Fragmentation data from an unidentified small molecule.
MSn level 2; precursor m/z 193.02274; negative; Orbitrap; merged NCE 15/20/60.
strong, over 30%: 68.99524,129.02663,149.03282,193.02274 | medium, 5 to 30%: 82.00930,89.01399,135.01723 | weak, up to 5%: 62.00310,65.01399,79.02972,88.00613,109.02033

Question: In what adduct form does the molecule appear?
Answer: [M-H]-
Question: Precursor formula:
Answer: C6H4F3N2O2-
Question: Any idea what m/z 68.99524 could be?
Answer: CF3-
Question: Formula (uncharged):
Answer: C6H5F3N2O2
Question: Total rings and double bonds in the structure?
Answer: 4
Question: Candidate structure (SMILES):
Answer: O=C(O)Cn1ccc(C(F)(F)F)n1
